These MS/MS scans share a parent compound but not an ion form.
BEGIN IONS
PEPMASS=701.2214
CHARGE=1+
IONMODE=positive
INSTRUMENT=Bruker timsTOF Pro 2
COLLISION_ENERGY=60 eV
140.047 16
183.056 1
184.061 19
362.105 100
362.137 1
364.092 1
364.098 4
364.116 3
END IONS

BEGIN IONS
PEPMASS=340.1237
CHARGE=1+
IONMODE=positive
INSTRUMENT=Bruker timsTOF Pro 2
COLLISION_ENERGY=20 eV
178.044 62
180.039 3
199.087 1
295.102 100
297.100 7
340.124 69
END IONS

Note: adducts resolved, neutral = 339.1161 from 701.2214 as [2M+Na]+, 339.1164 from 340.1237 as [M+H]+.
Which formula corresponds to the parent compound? C17H17N5OS
Which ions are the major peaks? from the [2M+Na]+ precursor, 362.105 C17H17N5NaOS+; 140.047 C8H7NNa+
Write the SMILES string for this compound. c12ccccc1N(Cc1csc(-c3cnn(C)c3)n1)C(C(N)=O)C2
